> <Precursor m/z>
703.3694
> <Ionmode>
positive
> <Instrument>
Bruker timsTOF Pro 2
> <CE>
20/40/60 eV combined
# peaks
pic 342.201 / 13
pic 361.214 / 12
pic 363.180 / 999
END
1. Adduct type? [2M+Na]+
2. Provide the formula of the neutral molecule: C19H24N4O2
